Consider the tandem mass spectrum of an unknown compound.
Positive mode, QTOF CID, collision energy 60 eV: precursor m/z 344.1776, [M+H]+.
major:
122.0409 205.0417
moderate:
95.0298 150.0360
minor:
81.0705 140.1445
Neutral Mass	343.1696
Precursor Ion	C19H23FN3O2+
Fragments	205.0417 C10H6FN2O2+, 140.1445 C9H18N+, 95.0298 C6H4F+
Formula	C19H22FN3O2
Rdbe	10
Groups	amide, phenol, benzene ring, pyrrolidine, pyrazole, aryl fluoride
Smiles	CC1(C)CN(C(=O)c2nn(-c3cccc(F)c3)cc2O)C2CCCC21
